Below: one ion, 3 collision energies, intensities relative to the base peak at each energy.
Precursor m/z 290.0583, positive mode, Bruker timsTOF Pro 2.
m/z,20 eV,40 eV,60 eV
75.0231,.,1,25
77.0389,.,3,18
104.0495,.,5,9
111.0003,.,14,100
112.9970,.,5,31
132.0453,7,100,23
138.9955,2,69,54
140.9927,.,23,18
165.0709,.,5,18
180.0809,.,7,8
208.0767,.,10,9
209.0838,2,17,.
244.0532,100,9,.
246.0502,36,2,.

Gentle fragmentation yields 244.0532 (C14H11ClNO+) as the main ion, while stronger fragmentation makes 111.0003 (C6H4Cl+) the main ion.
Fragmented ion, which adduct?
[M+H]+
What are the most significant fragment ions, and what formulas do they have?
244.0532 C14H11ClNO+; 209.0838 C14H11NO+; 138.9955 C7H4ClO+; 132.0453 C8H6NO+; 111.0003 C6H4Cl+; 77.0389 C6H5+; 75.0231 C6H3+
Based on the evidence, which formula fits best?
C15H12ClNO3
Any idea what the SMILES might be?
O=C(O)Cc1cccc(NC(=O)c2ccccc2Cl)c1
